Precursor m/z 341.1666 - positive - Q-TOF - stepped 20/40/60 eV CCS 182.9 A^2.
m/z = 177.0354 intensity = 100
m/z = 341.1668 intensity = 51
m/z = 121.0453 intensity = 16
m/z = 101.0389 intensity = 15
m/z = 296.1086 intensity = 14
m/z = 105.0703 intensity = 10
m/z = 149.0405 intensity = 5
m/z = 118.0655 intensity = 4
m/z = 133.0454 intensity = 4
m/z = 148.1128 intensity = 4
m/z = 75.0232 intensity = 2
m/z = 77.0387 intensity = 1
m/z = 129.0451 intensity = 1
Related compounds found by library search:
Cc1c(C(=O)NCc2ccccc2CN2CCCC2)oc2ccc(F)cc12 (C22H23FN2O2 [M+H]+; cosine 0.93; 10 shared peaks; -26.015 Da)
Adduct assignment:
[M+H]+
Best-fit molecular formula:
C20H21FN2O2
Which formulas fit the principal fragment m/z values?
296.1086 C18H15FNO2+, 177.0354 C10H6FO2+, 149.0405 C9H6FO+, 133.0454 C9H6F+, 121.0453 C8H6F+, 118.0655 C8H8N+, 105.0703 C8H9+, 101.0389 C8H5+
Tentative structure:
c1(C)c(C(=O)NCc2ccccc2CN(C)C)oc2ccc(F)cc12
Library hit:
N-({2-[(dimethylamino)methyl]phenyl}methyl)-5-fluoro-3-methyl-1-benzofuran-2-carboxamide
